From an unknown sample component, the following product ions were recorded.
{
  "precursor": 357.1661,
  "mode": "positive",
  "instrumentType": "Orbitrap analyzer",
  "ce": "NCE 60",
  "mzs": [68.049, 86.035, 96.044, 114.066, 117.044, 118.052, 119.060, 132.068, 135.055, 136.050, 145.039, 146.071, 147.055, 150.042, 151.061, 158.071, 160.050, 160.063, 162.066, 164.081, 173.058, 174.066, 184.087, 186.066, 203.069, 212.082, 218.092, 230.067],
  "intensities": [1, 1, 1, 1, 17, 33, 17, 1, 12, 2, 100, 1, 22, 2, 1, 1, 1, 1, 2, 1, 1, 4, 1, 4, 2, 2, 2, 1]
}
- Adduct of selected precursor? [M+H]+
- Predicted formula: C17H20N6O3
- Candidate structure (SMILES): CCn1c(C2CC(OC)CN2C(=O)c2ccc3nccn3c2)n[nH]c1=O
